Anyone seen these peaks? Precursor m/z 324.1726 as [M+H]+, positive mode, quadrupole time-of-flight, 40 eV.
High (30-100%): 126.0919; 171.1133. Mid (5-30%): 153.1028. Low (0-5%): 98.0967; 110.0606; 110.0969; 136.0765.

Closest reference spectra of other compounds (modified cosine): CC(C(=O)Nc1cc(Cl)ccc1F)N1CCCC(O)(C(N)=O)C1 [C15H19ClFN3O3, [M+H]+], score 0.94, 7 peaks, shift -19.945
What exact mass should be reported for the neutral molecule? 323.1645
Give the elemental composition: C16H22FN3O3
Assign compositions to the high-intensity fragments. 171.1133 C8H15N2O2+, 126.0919 C7H12NO+, 110.0969 C7H12N+
SMILES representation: Cc1ccc(NC(=O)C(C)N2CCCC(O)(C(N)=O)C2)c(F)c1
